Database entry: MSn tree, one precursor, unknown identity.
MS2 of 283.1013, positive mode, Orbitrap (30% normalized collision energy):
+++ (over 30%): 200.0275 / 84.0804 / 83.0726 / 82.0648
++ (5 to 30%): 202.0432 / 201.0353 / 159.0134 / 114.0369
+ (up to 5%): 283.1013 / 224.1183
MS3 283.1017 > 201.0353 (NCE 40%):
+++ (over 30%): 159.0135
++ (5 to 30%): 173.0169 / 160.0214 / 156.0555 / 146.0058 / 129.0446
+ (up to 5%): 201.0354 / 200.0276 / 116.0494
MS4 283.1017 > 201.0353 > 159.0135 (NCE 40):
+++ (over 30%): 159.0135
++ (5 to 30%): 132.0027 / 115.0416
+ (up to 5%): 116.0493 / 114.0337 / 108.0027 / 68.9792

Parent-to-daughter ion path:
C15H15N4S+ -(C5H8N)-> C10H7N3S+ -(CH2N2)-> C9H5NS+
ADDUCT: [M+H]+
FORMULA: C15H14N4S
NAME: Remodelin
SMILES: N#Cc1ccc(-c2csc(NN=C3CCCC3)n2)cc1
